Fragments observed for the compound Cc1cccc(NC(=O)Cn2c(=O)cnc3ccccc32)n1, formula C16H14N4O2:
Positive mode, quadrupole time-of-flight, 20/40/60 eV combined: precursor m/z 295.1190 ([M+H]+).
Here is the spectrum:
major [>30%]:
129.0452 [C8H5N2+], 159.0557 [C9H7N2O+], 187.0508 [C10H7N2O2+], 109.0767 [C6H9N2+], 102.0342, 149.0715 [C8H9N2O+]
moderate [5-30%]:
295.1195 [C16H15N4O2+]
